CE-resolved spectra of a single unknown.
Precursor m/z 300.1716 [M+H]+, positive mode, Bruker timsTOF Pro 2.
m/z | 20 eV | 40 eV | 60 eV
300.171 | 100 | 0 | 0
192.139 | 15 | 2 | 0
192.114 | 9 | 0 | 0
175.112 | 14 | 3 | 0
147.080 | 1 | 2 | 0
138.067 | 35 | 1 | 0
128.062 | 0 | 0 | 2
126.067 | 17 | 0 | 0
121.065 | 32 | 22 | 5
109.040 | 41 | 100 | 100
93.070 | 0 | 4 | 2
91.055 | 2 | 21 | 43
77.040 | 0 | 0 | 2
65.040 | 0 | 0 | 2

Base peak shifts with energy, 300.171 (C17H22N3O2+) first, then 109.040 (C5H5N2O+) at the top of the ramp.
Major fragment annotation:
192.139 C12H18NO+; 175.112 C12H15O+; 138.067 C6H8N3O+; 126.067 C5H8N3O+; 121.065 C8H9O+; 109.040 C5H5N2O+; 91.055 C7H7+
Formula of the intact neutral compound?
C17H21N3O2
Give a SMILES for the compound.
C1CCN(C(=O)c2cc(C)[nH]n2)C1Cc1ccccc1OC
Identity:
3-{2-[(2-methoxyphenyl)methyl]pyrrolidine-1-carbonyl}-5-methyl-1H-pyrazole
